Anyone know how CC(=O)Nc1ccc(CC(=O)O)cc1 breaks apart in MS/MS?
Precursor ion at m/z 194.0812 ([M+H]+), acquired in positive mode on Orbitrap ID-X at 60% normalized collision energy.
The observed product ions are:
(43.0177 8) = C2H3O+
(79.0539 5) = C6H7+
(95.0488 2)
(106.0648 100) = C7H8N+
